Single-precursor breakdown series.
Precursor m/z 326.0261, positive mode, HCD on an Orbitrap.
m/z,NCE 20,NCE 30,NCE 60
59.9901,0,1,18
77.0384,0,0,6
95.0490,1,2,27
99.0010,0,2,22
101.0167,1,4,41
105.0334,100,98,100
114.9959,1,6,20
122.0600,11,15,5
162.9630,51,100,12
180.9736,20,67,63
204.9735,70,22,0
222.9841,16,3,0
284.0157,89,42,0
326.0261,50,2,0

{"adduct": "[M+H]+", "formula": "C12H11N3O4S2", "smiles": "CC(=O)Nc1ncc(S(=O)(=O)NC(=O)c2ccccc2)s1"}
